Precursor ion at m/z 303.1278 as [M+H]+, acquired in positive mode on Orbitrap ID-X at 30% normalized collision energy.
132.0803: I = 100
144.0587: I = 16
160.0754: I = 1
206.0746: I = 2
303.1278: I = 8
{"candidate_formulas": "C11H21ClF2N2O3 (-1.2 ppm), C15H18N4OS (+1.3 ppm), C12H19FN4O2S (-2.5 ppm), C12H25ClFO3P (-2.9 ppm); 20 CHNOPSFCl formulas within 5 ppm", "formula": "C15H18N4OS", "groups": "lactam, benzene ring", "smiles": "CCCc1nsc(NC2CCc3ccccc3NC2=O)n1"}
